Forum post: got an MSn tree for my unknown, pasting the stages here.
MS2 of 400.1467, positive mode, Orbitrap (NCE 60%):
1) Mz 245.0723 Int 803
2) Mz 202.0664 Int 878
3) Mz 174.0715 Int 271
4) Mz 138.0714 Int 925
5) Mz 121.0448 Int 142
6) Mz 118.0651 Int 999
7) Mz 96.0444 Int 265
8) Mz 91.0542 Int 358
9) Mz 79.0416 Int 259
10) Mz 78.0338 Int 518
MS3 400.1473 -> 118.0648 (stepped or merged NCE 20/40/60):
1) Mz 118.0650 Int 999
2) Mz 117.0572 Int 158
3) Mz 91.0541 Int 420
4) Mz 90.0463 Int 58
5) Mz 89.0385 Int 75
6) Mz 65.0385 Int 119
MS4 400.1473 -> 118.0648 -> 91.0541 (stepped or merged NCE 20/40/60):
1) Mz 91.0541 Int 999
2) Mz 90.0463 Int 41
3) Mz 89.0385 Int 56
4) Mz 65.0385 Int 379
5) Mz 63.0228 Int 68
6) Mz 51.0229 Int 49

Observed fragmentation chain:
C21H20F2N3O3+ -(C13H12F2N2O3)-> C8H8N+ -(CHN)-> C7H7+
{"adduct": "[M+H]+", "formula": "C21H19F2N3O3", "smiles": "O=C(NCc1ccc(Oc2cccnc2)c(F)c1)NCC(O)c1ccc(F)cc1"}
